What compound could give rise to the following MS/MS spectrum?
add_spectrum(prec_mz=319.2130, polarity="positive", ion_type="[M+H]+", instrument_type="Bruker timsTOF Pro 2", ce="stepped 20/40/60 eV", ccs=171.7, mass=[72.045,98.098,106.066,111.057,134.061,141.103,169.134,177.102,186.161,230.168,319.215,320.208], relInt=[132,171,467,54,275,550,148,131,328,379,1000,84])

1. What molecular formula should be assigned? C17H26N4O2
2. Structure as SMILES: CN(C)C(=O)N1CCN(C(=O)CCc2ccncc2)C(C)(C)C1
3. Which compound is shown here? N,N,3,3-tetramethyl-4-[3-(pyridin-4-yl)propanoyl]piperazine-1-carboxamide
